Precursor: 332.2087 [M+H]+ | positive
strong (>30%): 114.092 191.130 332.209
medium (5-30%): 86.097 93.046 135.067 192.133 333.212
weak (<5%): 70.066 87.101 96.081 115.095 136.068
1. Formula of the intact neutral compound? C17H25N5O2
2. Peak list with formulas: 191.130 C10H15N4+; 114.092 C6H12NO+; 86.097 C5H12N+
3. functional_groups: tertiary amine; pyridine; morpholine
4. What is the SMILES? CC(C)(C)Nc1ccc(-c2noc(C3CN(C)CC(C)O3)n2)nc1
5. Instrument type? Bruker timsTOF Pro 2
6. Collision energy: stepped 20/40/60 eV
7. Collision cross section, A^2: 192.5
